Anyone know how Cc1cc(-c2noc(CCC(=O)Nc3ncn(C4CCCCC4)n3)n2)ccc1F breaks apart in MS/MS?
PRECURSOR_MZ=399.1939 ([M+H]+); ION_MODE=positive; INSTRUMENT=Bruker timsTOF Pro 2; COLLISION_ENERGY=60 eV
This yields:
83.030,3;
85.051,71 = C2H5N4+;
97.051,25;
109.046,32 = C7H6F+;
111.031,32;
121.052,100;
133.046,3;
139.063,84;
149.048,5;
150.073,5;
151.068,63 = C8H8FN2+;
160.057,11;
162.036,5 = C9H5FNO+;
162.073,58;
163.071,10;
167.057,13;
177.083,8 = C10H10FN2+;
178.067,3;
188.052,12 = C11H7FNO+;
205.078,19 = C11H10FN2O+
Ion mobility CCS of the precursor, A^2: 197.4
